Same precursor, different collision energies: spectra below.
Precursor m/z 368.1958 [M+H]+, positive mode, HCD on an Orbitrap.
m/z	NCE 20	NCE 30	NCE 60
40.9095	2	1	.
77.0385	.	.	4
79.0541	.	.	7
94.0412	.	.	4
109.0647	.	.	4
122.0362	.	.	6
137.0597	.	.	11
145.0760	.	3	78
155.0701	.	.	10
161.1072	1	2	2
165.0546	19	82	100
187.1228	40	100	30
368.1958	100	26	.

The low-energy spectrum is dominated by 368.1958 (C21H26N3O3+), the high-energy spectrum by 165.0546 (C9H9O3+).
- Major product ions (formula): 187.1228 C12H15N2+; 165.0546 C9H9O3+; 145.0760 C9H9N2+; 137.0597 C8H9O2+
- Which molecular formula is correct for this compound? C21H25N3O3
- SMILES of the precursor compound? CCCn1c(C(C)NC(=O)c2ccc(OC)c(OC)c2)nc2ccccc21
